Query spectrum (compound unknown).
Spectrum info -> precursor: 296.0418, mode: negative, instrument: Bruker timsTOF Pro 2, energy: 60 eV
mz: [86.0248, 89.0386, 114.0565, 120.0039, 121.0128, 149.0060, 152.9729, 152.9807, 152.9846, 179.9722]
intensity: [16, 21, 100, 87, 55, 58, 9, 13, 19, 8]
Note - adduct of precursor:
[M-H]-
Which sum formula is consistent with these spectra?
C13H15NO3S2
Annotation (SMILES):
O=C(O)CN(C(=O)C1SCCc2sccc21)C1CC1
